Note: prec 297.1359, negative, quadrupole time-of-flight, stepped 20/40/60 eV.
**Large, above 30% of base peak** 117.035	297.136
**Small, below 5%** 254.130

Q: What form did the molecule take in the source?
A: [M-H]-
Q: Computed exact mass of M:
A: 298.1430
Q: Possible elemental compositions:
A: C16H18N4O2 (+0.7 ppm), C12H23FO7 (+1.3 ppm), C11H21F3N4S (-2.4 ppm), C15H22O6 (+5.2 ppm), C10H23ClN4O4 (+8.0 ppm); 29 CHNOPSFCl formulas within 10 ppm
Q: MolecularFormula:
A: C16H18N4O2
Q: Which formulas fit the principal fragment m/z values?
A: 117.035 C8H5O-
Q: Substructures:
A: amide, benzene ring, furan
Q: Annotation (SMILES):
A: CC(C)c1nnc(CNC(=O)c2coc3ccccc23)n1C
